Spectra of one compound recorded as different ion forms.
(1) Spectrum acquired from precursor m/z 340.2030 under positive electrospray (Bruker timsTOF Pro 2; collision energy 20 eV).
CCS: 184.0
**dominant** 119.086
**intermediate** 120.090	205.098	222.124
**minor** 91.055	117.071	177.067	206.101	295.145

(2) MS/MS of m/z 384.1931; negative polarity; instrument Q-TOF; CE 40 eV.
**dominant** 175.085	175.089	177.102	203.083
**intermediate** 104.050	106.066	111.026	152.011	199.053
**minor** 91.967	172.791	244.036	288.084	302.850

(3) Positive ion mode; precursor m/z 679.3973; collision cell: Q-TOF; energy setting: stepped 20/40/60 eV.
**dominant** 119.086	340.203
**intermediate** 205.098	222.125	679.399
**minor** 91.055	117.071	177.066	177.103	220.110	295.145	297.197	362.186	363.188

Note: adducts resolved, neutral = 339.1957 from 340.2030 as [M+H]+, 339.1949 from 384.1931 as [M+HCOO]-, 339.1950 from 679.3973 as [2M+H]+.
Assigned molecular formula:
C20H25N3O2
What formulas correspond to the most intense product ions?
from the [2M+H]+ precursor, 340.203 C20H26N3O2+, 222.125 C11H16N3O2+, 205.098 C11H13N2O2+, 119.086 C9H11+, 91.055 C7H7+
Which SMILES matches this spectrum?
CCNC(=O)c1cccc(CNC(=O)NCc2ccc(CC)cc2)c1
State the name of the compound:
N-ethyl-3-[({[(4-ethylphenyl)methyl]carbamoyl}amino)methyl]benzamide
